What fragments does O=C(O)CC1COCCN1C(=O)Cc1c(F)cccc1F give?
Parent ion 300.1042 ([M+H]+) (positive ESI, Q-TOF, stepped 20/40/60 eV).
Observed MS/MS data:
86.0605[60] [C4H8NO+] 101.0204[4] 107.0297[3] [C7H4F+] 127.0363[100] [C7H5F2+] 146.0819[29] [C6H12NO3+] 198.0733[6] [C10H10F2NO+] 240.0839[76] [C12H12F2NO2+] 282.0943[23] [C14H14F2NO3+] 300.1049[8] [C14H16F2NO4+]
